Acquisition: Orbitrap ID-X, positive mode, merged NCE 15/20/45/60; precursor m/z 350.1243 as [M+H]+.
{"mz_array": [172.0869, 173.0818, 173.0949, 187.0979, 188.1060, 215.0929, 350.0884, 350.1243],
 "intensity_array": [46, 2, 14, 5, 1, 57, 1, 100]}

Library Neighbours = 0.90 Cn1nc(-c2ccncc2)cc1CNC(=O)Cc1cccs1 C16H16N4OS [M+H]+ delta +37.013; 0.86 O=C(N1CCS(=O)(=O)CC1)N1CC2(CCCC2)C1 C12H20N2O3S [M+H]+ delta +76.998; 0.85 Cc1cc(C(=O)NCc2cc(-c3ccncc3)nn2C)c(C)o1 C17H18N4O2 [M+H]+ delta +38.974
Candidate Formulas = C11H25Cl2N3O5 (-0.3 ppm), C14H20FNO8 (-0.8 ppm), C18H15N5O3 (-1.3 ppm), C11H20F4N3O3P (-2.3 ppm), C13H15F4N5O2 (+2.4 ppm); 41 CHNOPSFCl formulas within 5 ppm
Formula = C18H15N5O3
Fragments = 215.0929 C11H11N4O+, 187.0979 C10H11N4+, 173.0949 C10H11N3+, 172.0869 C10H10N3+
Groups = amide, pyridine, furan, pyrazole
Smiles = C(=O)(NCc1cc(-c2ccncc2)nn1C)c1cc(-c2ccco2)on1
